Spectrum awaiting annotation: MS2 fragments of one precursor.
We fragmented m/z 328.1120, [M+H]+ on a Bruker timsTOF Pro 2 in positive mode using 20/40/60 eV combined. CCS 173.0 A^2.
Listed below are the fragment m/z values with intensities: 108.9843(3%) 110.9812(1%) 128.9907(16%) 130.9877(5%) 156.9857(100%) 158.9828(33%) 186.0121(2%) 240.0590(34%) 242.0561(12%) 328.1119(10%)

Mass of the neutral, [M+H]+ basis: 328.1120 - 1.0073 = 327.1047 Da
Taking C16H19ClFNO3 from the 57 candidates at 10 ppm (+3.0 ppm error, RDBE 7).
Major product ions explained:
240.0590 C12H12ClFNO+, loss of C4H8O2
156.9857 C7H3ClFO+, loss of C9H17NO2
128.9907 C6H3ClF+, loss of C10H17NO3
Final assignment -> 1-(2-chloro-6-fluorobenzoyl)-4-(oxolan-3-yloxy)piperidine, C16H19ClFNO3, O=C(c1c(F)cccc1Cl)N1CCC(OC2CCOC2)CC1
Stereochemistry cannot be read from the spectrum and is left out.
